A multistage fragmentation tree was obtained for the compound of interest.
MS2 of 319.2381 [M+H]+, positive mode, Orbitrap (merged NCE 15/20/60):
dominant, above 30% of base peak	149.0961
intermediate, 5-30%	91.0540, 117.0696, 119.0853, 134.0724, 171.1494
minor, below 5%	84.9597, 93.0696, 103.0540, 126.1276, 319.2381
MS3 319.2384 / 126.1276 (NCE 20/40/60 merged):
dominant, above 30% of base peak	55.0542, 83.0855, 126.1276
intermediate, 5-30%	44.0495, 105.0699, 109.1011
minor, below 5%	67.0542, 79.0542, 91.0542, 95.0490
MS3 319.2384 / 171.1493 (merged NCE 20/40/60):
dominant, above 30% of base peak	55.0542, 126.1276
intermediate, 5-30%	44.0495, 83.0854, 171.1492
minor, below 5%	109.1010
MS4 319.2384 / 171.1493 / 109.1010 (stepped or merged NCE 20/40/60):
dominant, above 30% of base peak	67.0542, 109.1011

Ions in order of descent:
C19H31N2O2+, minus C11H15NO2 gives C8H16N+
C19H31N2O2+, minus C10H12O gives C9H19N2O+, minus CH6N2O gives C8H13+
Composition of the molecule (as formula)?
C19H30N2O2
Structure, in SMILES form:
c1(OC)ccc(C)cc1C(C)NC(=O)C(N)CC1CCCCC1
